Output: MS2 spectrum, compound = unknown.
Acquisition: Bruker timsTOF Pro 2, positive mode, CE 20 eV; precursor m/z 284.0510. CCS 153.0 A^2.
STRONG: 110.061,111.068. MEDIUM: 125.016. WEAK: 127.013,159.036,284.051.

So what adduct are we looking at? [M+H]+. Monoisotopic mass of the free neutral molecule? 283.0434. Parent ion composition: C13H15ClNO2S+. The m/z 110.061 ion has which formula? C6H8NO+. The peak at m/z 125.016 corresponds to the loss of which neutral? C6H9NO2S. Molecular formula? C13H14ClNO2S. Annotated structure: Cc1nc(CS(=O)Cc2ccc(Cl)cc2)oc1C.
